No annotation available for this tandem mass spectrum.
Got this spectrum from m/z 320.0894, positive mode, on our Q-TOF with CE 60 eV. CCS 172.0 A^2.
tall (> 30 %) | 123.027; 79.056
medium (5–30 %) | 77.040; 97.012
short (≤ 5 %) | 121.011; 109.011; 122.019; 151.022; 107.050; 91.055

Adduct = [M+H]+
Neutral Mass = 319.0813
Precursor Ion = C15H18N3OS2+
Fragments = 123.027 C7H7S+, 97.012 C5H5S+
Formula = C15H17N3OS2
Rdbe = 9
Groups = amide, aniline nitrogen, piperazine, thiophene, thiazole
Smiles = O=C(c1sccc1C1CC1)N1CCN(c2nccs2)CC1
